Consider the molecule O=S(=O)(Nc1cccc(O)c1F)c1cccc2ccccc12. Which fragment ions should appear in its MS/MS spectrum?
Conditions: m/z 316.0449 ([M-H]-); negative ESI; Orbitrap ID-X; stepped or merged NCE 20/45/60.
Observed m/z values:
# HIGH (30-100%)
316.0449 [C16H11FNO3S-]
# MID (5-30%)
105.0216 [C6H3NO-]	125.0278	126.0356 [C6H5FNO-]	143.0498	231.0685	232.0761	252.0824
# LOW (0-5%)
63.0110	204.0813
